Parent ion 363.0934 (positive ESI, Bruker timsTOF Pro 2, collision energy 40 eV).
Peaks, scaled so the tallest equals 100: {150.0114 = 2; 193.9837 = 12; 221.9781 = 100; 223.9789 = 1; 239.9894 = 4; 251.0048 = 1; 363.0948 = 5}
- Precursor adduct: [M+H]+
- Which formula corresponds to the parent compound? C18H19ClN2O2S
- Propose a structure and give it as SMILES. O=C(c1csc(-c2ccccc2Cl)n1)N1CCC2(CCCOC2)C1
